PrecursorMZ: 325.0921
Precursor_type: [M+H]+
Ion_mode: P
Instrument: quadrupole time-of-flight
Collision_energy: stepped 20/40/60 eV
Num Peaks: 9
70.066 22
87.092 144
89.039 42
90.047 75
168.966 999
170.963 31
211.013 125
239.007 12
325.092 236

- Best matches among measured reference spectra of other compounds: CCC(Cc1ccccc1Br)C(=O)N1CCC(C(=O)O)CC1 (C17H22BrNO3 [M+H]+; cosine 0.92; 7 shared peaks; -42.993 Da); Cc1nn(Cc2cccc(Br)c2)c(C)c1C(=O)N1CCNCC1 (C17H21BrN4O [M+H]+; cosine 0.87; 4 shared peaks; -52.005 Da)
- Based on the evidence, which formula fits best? C15H21BrN2O
- Structure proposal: CCC(Cc1ccccc1Br)C(=O)N1CCC(N)C1
